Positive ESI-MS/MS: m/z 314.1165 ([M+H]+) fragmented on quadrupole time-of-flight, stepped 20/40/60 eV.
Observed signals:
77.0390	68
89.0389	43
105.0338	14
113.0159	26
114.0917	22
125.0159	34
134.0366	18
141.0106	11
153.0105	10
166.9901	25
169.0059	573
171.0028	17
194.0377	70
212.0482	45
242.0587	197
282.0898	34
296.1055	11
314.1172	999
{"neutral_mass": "313.1081", "fragments": "242.0587 C11H13ClNO3+; 194.0377 C10H9ClNO+; 169.0059 C8H6ClO2+", "diagnostic_ions": "125.0159 = chlorobenzyl; 77.0390 = phenyl", "formula": "C15H20ClNO4", "smiles": "c1(CN2CCOC(C)(COC)C2)c(Cl)cccc1C(=O)O"}
